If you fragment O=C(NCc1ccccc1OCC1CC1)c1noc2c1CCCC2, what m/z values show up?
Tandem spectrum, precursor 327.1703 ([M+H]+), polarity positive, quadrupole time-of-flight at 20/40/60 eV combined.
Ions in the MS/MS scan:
107.0501 100 C7H7O+
161.0972 80 C11H13O+
327.1713 51 C19H23N2O3+
150.0562 42 C8H8NO2+
119.0503 41 C8H7O+
176.1082 39 C11H14NO+
221.1295 38
91.0550 35 C7H7+
133.0663 32 C9H9O+
167.0826 31 C8H11N2O2+
204.1031 28 C12H14NO2+
77.0393 23 C6H5+
105.0708 18 C8H9+
79.0552 16 C6H7+
124.0766 15 C7H10NO+
122.0612 11 C7H8NO+
Ion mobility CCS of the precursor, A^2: 180.1
